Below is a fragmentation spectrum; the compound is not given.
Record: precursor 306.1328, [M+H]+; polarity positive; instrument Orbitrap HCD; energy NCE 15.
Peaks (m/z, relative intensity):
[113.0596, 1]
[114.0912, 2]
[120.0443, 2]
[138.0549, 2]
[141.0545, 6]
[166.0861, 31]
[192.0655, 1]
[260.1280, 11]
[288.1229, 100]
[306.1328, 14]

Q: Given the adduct [M+H]+, what is the neutral mass? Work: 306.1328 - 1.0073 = 305.1255 Da.
Got 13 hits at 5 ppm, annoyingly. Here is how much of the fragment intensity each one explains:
C14H21F2NO2S -1.9 ppm, 100%
C16H19NO5 -2.6 ppm, 100%
C8H21ClFN5O4 -3.6 ppm, 91%
C9H19N7O3S -4.9 ppm, 99%
Rather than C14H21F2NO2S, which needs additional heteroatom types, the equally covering C16H19NO5 is selected (-2.6 ppm, RDBE 8).
Product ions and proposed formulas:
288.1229 C16H18NO4+, loss of water (H2O)
260.1280 C15H18NO3+, loss of formic acid (or H2O + CO) (CH2O2)
166.0861 C9H12NO2+, loss of C7H8O3
141.0545 C7H9O3+, loss of C9H11NO2
Each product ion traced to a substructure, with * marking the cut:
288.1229 *C(=O)C1CCC(C(=O)Nc2ccc(C(=O)OCC)cc2)C1
260.1280 *C1CCC(C(=O)Nc2ccc(C(=O)OCC)cc2)C1
166.0861 *Nc1ccc(C(=O)OCC)cc1
141.0545 *C(=O)C1CCC(C(=O)O)C1
We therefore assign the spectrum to CCOC(=O)c1ccc(NC(=O)C2CCC(C(=O)O)C2)cc1, a compound of formula C16H19NO5.
